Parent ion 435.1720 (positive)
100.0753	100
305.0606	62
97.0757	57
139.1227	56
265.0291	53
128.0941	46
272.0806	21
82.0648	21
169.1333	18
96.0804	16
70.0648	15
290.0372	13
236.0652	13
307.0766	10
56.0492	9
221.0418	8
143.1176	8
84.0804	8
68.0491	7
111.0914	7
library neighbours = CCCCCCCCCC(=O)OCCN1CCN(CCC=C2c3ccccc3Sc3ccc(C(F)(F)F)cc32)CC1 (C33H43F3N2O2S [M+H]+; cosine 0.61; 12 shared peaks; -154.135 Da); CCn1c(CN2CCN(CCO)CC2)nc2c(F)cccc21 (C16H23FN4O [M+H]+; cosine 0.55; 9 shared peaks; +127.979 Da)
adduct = [M+H]+
neutral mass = 434.1640
formula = C23H25F3N2OS
rdbe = 11
smiles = OCCN1CCN(CCC=C2c3ccccc3Sc3ccc(C(F)(F)F)cc32)CC1
name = Flupenthixol
instrument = Orbitrap ID-X
collision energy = 45% (normalized)
